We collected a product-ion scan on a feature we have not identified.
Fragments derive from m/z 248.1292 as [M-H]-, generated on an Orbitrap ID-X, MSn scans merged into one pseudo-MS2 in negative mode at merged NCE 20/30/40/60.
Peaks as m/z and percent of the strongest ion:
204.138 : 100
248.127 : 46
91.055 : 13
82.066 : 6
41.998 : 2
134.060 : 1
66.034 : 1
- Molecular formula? C14H19NO3
- SMILES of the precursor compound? Cc1cccc(C(=O)NC(CC(C)C)C(=O)O)c1
